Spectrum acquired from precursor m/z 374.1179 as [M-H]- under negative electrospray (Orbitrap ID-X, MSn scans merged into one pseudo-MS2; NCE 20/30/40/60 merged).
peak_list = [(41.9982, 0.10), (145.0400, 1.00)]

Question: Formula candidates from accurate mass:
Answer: C18H21N3O4S (-0.3 ppm), C12H20F3N3O7 (-0.4 ppm), C17H23ClFNO5 (+0.8 ppm), C10H23ClFN7O3S (-1.0 ppm); 55 CHNOPSFCl formulas within 5 ppm
Question: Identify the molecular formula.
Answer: C18H21N3O4S
Question: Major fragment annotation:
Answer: 145.0400 C8H5N2O-
Question: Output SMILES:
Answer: COc1ccc(S(=O)(=O)NCCc2nc(-c3ccco3)cn2C)c(C)c1
